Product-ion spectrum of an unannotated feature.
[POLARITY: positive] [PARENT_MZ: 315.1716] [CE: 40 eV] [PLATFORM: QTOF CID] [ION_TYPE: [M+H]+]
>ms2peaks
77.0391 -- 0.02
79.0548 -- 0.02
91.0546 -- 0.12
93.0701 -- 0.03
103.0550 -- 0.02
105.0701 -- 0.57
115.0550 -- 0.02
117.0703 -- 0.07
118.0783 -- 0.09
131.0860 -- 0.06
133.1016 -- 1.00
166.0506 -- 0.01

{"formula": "C18H22N2O3", "name": "5-(oxolan-2-yl)-N-{[4-(propan-2-yl)phenyl]methyl}-1,3-oxazole-4-carboxamide", "smiles": "CC(C)c1ccc(CNC(=O)c2ncoc2C2CCCO2)cc1"}
